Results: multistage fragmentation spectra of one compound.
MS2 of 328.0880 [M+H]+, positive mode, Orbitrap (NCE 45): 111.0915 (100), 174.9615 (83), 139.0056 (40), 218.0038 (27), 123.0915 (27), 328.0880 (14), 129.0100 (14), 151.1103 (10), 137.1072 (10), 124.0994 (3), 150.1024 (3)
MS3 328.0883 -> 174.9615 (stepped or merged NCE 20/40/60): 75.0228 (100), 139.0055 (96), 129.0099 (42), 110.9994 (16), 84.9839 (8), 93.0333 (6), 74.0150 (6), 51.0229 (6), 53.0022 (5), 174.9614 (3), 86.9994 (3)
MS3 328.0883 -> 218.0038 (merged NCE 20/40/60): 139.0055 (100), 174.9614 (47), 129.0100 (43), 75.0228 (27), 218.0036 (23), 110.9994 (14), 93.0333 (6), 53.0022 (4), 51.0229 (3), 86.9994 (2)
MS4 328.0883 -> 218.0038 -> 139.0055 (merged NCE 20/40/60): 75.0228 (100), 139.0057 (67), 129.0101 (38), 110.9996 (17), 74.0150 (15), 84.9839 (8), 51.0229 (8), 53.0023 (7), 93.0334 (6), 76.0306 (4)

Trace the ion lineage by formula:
C14H19ClN3O2S+ -(C8H15N3)-> C6H4ClO2S+
C14H19ClN3O2S+ -(C6H10N2)-> C8H9ClNO2S+
- Elemental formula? C14H18ClN3O2S
- Structural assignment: n1c(C)c(C)c(C)n1CCNS(=O)(=O)c1ccc(Cl)cc1
